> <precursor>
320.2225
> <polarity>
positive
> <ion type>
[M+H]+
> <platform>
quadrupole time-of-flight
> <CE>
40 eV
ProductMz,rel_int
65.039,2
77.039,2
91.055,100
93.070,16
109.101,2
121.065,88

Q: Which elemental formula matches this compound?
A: C19H29NO3
Q: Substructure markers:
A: 91.055 = benzyl/tropylium; 77.039 = phenyl
Q: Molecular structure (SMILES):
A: COc1ccccc1CN(C)C(=O)CC1CCOC(C(C)C)C1
Q: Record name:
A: N-[(2-methoxyphenyl)methyl]-N-methyl-2-[2-(propan-2-yl)oxan-4-yl]acetamide
